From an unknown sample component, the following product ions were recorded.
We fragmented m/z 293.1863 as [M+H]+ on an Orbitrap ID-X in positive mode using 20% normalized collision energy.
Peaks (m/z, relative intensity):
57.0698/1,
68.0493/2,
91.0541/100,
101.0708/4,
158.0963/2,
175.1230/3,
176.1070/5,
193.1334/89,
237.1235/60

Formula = C16H24N2O3
Smiles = C1(NCc2ccccc2)CN(C(=O)OC(C)(C)C)CC1O
